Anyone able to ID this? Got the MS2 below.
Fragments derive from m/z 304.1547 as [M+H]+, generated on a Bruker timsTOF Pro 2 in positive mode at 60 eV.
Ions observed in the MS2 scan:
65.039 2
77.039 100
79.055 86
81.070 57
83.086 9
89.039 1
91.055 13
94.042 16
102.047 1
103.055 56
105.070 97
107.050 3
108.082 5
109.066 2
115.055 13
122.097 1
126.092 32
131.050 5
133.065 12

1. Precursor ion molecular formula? C17H22NO4+
2. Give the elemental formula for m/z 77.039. C6H5+
3. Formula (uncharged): C17H21NO4
4. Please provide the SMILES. O=C(O)C1CCC(NC(=O)C2(Oc3ccccc3)CC2)CC1
5. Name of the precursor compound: 4-(1-phenoxycyclopropaneamido)cyclohexane-1-carboxylic acid
